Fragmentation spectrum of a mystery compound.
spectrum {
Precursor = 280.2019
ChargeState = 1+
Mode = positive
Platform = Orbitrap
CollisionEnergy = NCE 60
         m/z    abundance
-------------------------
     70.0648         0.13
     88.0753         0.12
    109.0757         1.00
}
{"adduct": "[M+H]+", "formula": "C15H25N3O2", "smiles": "Cc1nn(CC(C)C)c(C)c1CC(=O)N1CC(C)(O)C1"}
